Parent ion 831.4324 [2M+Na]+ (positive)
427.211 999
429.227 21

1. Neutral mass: 404.2212
2. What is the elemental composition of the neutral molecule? C24H28N4O2
3. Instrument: Bruker timsTOF Pro 2
4. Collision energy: 20 eV
5. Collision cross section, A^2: 286.1
